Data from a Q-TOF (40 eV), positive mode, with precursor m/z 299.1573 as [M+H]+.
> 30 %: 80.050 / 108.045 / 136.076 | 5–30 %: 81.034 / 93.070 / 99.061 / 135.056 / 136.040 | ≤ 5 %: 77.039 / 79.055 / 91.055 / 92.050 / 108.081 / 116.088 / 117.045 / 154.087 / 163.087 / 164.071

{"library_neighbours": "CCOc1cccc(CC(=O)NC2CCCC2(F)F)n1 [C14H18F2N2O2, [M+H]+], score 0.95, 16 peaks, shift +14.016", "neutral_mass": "298.1493", "formula": "C15H20F2N2O2", "fragments": "164.071 C9H10NO2+, 136.076 C8H10NO+, 136.040 C7H6NO2+, 135.056 C7H7N2O+, 116.088 C6H11FN+, 108.081 C7H10N+, 108.045 C6H6NO+, 99.061 C6H8F+", "smiles": "CCOc1cccc(CC(=O)NC2CCCC(F)(F)C2)n1"}
